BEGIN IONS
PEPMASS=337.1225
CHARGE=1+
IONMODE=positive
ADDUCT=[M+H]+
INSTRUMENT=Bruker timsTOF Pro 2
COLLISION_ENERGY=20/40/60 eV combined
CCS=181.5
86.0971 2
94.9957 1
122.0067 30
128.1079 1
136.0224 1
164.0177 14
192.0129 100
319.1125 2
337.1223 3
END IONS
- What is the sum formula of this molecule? C16H20N2O4S
- Functional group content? carboxylic acid; amide; lactam; thioether; benzene ring
- Best-matching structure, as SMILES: CC(C)CN(CCC(=O)O)C(=O)c1ccc2c(c1)NC(=O)CS2
